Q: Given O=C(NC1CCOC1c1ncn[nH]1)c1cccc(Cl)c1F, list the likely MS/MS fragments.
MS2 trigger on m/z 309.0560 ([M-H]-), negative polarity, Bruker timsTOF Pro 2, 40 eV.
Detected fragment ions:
tall (over 30%): m/z 179.057
medium (5 to 30%): m/z 106.042	108.055	128.991
short (up to 5%): m/z 82.042	136.052	149.046	209.021
CCS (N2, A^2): 173.0
